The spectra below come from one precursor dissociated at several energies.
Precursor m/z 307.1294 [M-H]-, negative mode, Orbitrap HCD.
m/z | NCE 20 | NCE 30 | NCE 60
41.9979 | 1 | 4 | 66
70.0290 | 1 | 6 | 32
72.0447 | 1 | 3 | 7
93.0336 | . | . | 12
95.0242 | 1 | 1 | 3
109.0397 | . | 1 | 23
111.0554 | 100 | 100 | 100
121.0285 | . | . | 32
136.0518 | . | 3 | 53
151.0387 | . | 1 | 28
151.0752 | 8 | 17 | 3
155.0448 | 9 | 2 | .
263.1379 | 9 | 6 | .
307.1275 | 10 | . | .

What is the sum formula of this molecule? C15H20N2O5. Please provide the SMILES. COc1cc(CN2CCNC(=O)C2CC(=O)O)cc(OC)c1.
